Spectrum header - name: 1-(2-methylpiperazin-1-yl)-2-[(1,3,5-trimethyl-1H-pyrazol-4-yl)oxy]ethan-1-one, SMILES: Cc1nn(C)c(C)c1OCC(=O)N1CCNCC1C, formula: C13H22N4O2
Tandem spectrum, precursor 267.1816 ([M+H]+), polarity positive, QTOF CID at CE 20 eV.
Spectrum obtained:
98.061|44 C5H8NO+
99.092|4 C5H11N2+
101.108|7 C5H13N2+
109.077|4 C6H9N2+
123.093|10 C7H11N2+
125.072|32 C6H9N2O+
139.088|4 C7H11N2O+
149.072|4 C8H9N2O+
167.083|4 C8H11N2O2+
198.161|6 C10H20N3O+
249.172|5 C13H21N4O+
267.182|100 C13H23N4O2+
